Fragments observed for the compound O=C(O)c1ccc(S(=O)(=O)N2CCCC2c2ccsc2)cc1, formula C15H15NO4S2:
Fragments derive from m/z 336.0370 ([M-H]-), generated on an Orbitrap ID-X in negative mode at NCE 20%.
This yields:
123.0269 6
141.0010 100
292.0466 37
336.0366 56
